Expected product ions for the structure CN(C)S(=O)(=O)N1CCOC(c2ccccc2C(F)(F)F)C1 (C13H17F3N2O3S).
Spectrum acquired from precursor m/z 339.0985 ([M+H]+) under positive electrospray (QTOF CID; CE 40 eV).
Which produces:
+++ (30-100%) | 148.0566 180.0627 200.0687 [C10H9F3N+]
++ (5-30%) | 108.0121 [C2H6NO2S+] 128.0504 133.0457 159.0424 [C8H6F3+] 166.0475 174.0723 212.0686 [C11H9F3N+] 214.0844 [C11H11F3N+]
